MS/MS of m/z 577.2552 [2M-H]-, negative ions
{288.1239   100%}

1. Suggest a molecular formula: C16H19NO4
2. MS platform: Bruker timsTOF Pro 2
3. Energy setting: 20 eV
4. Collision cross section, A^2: 232.5
